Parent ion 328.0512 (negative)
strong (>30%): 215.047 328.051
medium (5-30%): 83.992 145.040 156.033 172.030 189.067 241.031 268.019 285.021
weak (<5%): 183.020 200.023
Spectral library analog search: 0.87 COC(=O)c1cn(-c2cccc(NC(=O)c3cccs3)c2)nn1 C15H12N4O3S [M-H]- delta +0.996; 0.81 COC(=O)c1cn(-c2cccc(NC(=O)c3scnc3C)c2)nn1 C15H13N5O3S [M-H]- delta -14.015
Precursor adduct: [M-H]-
Calc. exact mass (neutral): 329.0583
Assigned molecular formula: C14H11N5O3S
Deduce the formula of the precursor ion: C14H10N5O3S-
Annotation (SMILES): COC(=O)c1cn(-c2cccc(NC(=O)c3cscn3)c2)nn1
Instrument: Bruker timsTOF Pro 2
CE: stepped 20/40/60 eV
CCS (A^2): 180.9
